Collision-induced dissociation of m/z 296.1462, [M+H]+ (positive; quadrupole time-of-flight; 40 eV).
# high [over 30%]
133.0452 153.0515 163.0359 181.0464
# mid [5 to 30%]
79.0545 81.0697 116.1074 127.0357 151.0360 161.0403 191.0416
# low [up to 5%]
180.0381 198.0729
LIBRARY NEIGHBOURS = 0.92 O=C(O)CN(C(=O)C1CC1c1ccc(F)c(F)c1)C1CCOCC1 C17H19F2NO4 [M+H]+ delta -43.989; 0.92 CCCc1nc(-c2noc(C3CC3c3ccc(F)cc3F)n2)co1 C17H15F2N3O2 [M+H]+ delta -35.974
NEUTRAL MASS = 295.1384
FORMULA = C16H19F2NO2
FRAGMENTS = 181.0464 C10H7F2O+, 163.0359 C10H5F2+, 153.0515 C9H7F2+, 151.0360 C9H5F2+, 133.0452 C9H6F+, 127.0357 C7H5F2+, 116.1074 C6H14NO+, 81.0697 C6H9+
SMILES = O=C(NCCC1CCCO1)C1CC1c1ccc(F)cc1F
NAME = 2-(2,4-difluorophenyl)-N-[2-(oxolan-2-yl)ethyl]cyclopropane-1-carboxamide
